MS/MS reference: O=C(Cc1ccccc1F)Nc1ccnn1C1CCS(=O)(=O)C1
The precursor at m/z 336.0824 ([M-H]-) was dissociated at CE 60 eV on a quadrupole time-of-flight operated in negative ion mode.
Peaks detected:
mz_array = [82.040, 108.020, 109.046, 115.019, 116.051, 132.046, 135.025, 155.060]
intensity_array = [40, 14, 5, 11, 3, 6, 100, 3]
label = ["C3H4N3-", "C4H2N3O-", "C7H6F-", "C8H3O-", "C8H6N-", "C8H6NO-", "C8H4FO-", ""]
